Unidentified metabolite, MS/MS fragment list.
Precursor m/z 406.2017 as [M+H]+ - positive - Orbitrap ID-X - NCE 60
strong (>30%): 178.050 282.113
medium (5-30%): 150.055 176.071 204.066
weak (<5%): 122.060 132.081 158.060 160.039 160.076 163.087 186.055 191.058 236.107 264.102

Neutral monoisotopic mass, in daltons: 405.1940
The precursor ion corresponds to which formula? C25H28NO4+
Can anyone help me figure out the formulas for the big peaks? 282.113 C17H16NO3+, 264.102 C17H14NO2+, 204.066 C11H10NO3+, 178.050 C9H8NO3+, 176.071 C10H10NO2+, 150.055 C8H8NO2+, 122.060 C7H8NO+
Fragment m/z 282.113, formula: C17H16NO3+
Which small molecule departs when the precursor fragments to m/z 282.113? C8H12O
Formula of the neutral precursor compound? C25H27NO4
Ring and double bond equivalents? 13
Substructures: ester; ketone; benzene ring; furan
Best-matching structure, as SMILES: CCCCOC(=O)C1=C(C)NC2=C(C(=O)CC(c3ccccc3)C2)C1c1ccco1
